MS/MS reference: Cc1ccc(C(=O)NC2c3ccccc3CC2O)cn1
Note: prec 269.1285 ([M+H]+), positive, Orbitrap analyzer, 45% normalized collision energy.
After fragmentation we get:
- major: 137.071 [C7H9N2O+]
- moderate: 120.044 [C7H6NO+] 94.065 [C6H8N+]
- minor: 122.060 [C7H8NO+] 110.060 92.049 [C6H6N+] 91.054 [C7H7+]
